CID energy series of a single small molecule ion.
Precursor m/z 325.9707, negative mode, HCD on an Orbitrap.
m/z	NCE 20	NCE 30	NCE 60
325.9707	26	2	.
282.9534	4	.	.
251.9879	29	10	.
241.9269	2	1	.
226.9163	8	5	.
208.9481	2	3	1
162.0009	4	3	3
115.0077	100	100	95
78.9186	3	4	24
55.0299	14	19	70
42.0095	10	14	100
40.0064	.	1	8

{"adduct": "[M-H]-", "fragments": "115.0077 C2H3N4S-, 78.9186 Br-", "formula": "C10H10BrN5OS", "smiles": "Cn1nnnc1SCC(=O)Nc1cccc(Br)c1"}
